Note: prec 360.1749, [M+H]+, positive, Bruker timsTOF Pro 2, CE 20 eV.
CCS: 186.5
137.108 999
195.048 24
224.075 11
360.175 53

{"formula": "C19H25N3O2S", "name": "2-[3,3-dimethyl-1-(5,6,7,8-tetrahydronaphthalene-2-sulfonyl)azetidin-2-yl]-1-methyl-1H-imidazole", "smiles": "Cn1ccnc1C1N(S(=O)(=O)c2ccc3c(c2)CCCC3)CC1(C)C"}
